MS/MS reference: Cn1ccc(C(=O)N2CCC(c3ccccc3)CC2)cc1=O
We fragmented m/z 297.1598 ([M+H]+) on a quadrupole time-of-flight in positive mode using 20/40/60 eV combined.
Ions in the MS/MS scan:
78.0343 4
80.0499 6
82.0656 2
91.0548 4
108.0451 7
109.0526 5
110.0609 32
136.0404 14
138.0560 7
160.1132 2
297.1602 100
CCS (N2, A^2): 178.8
